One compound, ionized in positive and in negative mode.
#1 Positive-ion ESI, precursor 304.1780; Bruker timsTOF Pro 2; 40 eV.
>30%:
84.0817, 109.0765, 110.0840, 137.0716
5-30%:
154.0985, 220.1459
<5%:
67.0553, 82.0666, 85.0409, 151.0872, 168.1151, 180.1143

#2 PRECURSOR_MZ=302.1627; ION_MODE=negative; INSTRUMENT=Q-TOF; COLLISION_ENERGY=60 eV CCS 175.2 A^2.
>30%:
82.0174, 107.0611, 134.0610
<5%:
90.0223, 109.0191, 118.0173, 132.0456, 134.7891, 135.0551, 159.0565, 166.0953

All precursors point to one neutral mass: 303.1707 from 304.1780 as [M+H]+, 303.1700 from 302.1627 as [M-H]-.
{"formula": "C15H21N5O2", "fragments": "from the [M-H]- precursor, 159.0565 C9H7N2O-, 134.0610 C8H8NO-, 132.0456 C8H6NO-, 107.0611 C6H7N2-, 90.0223 C5H2N2-", "smiles": "Cc1cc(CC(=O)NC2CCCC2Oc2cn[nH]c2)n(C)n1"}
